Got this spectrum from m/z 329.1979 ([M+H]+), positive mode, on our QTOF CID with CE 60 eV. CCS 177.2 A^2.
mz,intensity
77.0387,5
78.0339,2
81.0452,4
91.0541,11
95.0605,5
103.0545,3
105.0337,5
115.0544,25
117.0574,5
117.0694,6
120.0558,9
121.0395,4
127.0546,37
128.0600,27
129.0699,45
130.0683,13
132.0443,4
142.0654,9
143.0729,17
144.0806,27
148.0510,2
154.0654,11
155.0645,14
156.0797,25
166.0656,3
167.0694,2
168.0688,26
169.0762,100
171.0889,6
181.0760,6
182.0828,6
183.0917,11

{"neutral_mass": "328.1899", "candidate_formulas": "C10H26ClFN8O (+1.2 ppm), C18H24N4O2 (+2.1 ppm), C15H28N4O2S (-8.1 ppm), C11H29N4O5P (+9.3 ppm); 29 CHNOPSFCl formulas within 10 ppm", "formula": "C18H24N4O2", "fragments": "169.0762 C11H9N2+; 168.0688 C11H8N2+; 144.0806 C10H10N+; 128.0600 C5H8N2O2+; 115.0544 C9H7+", "groups": "methoxy; urea; benzene ring; imidazole", "smiles": "CCC(COC)NC(=O)N1CCc2[nH]cnc2C1c1ccccc1"}
